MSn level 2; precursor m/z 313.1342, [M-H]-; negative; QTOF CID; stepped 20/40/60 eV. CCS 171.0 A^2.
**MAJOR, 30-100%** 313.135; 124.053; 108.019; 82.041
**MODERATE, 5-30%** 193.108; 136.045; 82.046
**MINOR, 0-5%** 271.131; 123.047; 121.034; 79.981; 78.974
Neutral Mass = 314.1413
Formula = C13H22N4O3S
Groups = amide, sulfonamide, pyrrolidine, pyrazole
Smiles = CCCCS(=O)(=O)N1CCC(n2ccc(NC(C)=O)n2)C1
